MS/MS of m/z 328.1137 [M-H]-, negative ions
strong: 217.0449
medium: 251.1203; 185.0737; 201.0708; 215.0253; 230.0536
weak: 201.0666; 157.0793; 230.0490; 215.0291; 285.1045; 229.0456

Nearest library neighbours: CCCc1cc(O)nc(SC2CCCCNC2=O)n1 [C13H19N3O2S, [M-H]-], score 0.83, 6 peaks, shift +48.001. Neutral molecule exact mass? 329.1198. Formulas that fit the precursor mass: C14H20FN3O3S (+0.1 ppm), C17H19N3O2S (+3.6 ppm), C14H23N3O2S2 (-6.7 ppm), C14H15N7O3 (-8.1 ppm), C12H24ClNO7 (-9.6 ppm); 51 CHNOPSFCl formulas within 10 ppm. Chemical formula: C17H19N3O2S. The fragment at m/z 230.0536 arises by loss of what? C5H8NO. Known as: 3-[(5-methyl-4-oxo-6-phenyl-1,4-dihydropyrimidin-2-yl)sulfanyl]azepan-2-one. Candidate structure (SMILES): Cc1c(-c2ccccc2)[nH]c(SC2CCCCNC2=O)nc1=O. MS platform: Bruker timsTOF Pro 2. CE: 40 eV. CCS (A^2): 185.6.
